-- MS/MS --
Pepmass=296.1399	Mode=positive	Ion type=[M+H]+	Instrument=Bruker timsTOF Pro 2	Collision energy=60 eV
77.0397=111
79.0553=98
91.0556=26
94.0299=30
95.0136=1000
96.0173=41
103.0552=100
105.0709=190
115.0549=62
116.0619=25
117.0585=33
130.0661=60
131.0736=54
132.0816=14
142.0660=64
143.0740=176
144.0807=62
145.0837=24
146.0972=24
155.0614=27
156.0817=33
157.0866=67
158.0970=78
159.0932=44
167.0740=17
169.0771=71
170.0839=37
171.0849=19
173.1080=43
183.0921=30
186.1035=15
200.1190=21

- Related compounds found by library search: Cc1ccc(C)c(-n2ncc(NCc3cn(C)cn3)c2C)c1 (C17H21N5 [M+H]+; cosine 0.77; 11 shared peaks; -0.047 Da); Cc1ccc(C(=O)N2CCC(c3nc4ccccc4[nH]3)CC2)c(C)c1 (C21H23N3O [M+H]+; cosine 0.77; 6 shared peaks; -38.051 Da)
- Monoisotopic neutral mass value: 295.1321
- Candidate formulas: C12H20F3N3S (-1.3 ppm), C17H17N3O2 (+1.9 ppm), C13H23ClFNO3 (-8.2 ppm), C10H22N3O5P (+9.9 ppm); 23 CHNOPSFCl formulas within 10 ppm
- Elemental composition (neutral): C17H17N3O2
- Major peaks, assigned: 169.0771 C11H9N2+, 105.0709 C8H9+, 103.0552 C8H7+, 95.0136 C5H3O2+, 77.0397 C6H5+
- Which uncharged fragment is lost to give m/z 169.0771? C6H9NO2
- Which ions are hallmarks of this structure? 77.0397 = phenyl
- Functional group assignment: amide, benzene ring, furan, pyrazole
- Tentative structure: Cc1ccc(C)c(-n2ncc(NC(=O)c3ccco3)c2C)c1
